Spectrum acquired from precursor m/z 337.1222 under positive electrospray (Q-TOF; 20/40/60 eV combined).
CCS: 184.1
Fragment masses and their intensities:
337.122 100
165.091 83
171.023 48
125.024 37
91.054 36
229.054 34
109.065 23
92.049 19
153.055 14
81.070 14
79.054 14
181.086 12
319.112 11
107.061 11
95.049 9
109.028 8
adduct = [M+H]+
formula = C16H20N2O4S
smiles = c1cccc(CNS(=O)(=O)c2ccc(OCC)c(OCC)c2)n1
